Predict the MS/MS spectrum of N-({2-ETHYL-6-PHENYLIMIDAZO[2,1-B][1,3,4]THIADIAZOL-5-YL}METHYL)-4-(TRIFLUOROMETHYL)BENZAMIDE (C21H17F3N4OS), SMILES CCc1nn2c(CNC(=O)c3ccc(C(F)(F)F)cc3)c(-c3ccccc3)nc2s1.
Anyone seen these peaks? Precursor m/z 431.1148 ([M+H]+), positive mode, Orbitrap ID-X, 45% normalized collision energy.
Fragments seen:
Major (above 30% of base peak): 187.033; 242.075 | Moderate (5-30%): 173.021; 230.075 | Minor (below 5%): 146.060
